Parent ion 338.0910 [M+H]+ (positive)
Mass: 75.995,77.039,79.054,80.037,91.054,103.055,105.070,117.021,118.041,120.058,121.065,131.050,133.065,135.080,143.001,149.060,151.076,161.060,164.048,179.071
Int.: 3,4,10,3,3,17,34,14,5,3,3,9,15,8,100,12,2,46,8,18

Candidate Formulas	C13H15N5O4S (-2.2 ppm), C15H16ClN3O4 (+2.3 ppm), C12H20Cl2F3NO2 (+4.2 ppm), C9H18ClF2N3O6 (-4.4 ppm), C10H13F6N3O3 (-7.1 ppm); 85 CHNOPSFCl formulas within 10 ppm
Formula	C15H16ClN3O4
Fragments	161.060 C10H9O2+; 143.001 C5H4ClN2O+; 105.070 C8H9+
Groups	carboxylic acid, amide, methoxy, benzene ring, pyrazole, aryl chloride
Smiles	COc1cc(C(=O)O)ccc1CCNC(=O)c1c(Cl)cnn1C
Name	4-{2-[(4-chloro-1-methyl-1H-pyrazol-5-yl)formamido]ethyl}-3-methoxybenzoic acid
Instrument	Bruker timsTOF Pro 2
Collision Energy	40 eV
Ccs	169.6
